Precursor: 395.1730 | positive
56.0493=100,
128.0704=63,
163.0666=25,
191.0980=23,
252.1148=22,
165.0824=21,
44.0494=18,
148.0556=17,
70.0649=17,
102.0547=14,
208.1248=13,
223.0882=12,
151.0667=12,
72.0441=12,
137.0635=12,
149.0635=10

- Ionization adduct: [M+H]+
- Monoisotopic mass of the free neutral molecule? 394.1652
- Formula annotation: C18H23FN4O5
- Peak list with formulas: 163.0666 C9H8FN2+; 128.0704 C6H10NO2+; 56.0493 C3H6N+
- Count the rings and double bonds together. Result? 9
- State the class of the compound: Diazinanes / Piperazines
- Deduced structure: CC(=O)NCC1CN(c2ccc(N3CCN(C(=O)CO)CC3)c(F)c2)C(=O)O1
- Proper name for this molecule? Eperezolid
- Which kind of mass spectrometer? Orbitrap ID-X
- Energy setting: 60% (normalized)
